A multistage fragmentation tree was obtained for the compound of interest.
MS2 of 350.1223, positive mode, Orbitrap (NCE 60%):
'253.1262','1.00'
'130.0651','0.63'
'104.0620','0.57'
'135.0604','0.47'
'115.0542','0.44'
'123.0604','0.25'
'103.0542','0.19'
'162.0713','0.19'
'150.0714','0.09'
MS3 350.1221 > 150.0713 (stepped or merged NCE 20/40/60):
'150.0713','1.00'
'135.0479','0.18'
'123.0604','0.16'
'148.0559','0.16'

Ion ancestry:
C18H21FNO3S+ -(C9H12O3S)-> C9H9FN+
ADDUCT	[M+H]+
FORMULA	C18H20FNO3S
SMILES	CS(=O)(=O)c1ccc(C(O)CN2CCc3ccc(F)cc3C2)cc1
